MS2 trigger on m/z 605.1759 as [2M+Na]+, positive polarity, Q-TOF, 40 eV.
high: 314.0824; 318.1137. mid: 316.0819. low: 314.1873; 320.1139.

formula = C15H17NO3S
precursor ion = C30H34N2NaO6S2+
